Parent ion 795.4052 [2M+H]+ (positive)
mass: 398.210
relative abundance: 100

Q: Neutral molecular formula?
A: C22H27N3O4
Q: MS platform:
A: Bruker timsTOF Pro 2
Q: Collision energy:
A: 20 eV
Q: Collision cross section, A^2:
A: 273.1
